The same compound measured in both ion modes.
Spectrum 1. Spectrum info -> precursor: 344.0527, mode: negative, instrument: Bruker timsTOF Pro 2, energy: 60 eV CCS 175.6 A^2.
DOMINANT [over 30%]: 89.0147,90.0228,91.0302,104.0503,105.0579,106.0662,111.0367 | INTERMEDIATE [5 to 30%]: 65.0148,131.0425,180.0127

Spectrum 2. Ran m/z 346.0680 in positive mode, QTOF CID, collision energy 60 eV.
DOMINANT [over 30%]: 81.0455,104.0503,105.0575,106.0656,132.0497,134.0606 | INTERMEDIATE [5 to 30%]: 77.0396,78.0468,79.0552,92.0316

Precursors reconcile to 345.0600 from 344.0527 as [M-H]-; 345.0607 from 346.0680 as [M+H]+.
Based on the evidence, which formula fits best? C13H13F2N3O4S. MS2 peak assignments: from the [M+H]+ precursor, 106.0656 C7H8N+; 105.0575 C7H7N+. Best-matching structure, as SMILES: Cc1cc(NS(=O)(=O)c2cnn(CC(F)F)c2)ccc1C(=O)O. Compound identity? 4-[1-(2,2-difluoroethyl)-1H-pyrazole-4-sulfonamido]-2-methylbenzoic acid.
